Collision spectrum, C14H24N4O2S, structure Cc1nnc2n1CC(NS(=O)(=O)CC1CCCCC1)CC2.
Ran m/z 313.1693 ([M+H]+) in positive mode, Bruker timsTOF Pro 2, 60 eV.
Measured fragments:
68.049 11 C4H6N+, 78.034 14, 84.055 6 C3H6N3+, 95.061 13 C5H7N2+, 96.056 10 C4H6N3+, 97.063 53, 98.071 20 C4H8N3+, 110.072 100 C5H8N3+, 120.056 6 C6H6N3+, 121.064 10, 122.072 7 C6H8N3+, 124.087 41 C6H10N3+, 134.072 10 C7H8N3+, 136.087 70 C7H10N3+, 137.083 17 C6H9N4+, 153.114 8 C7H13N4+
Collision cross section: 175.9
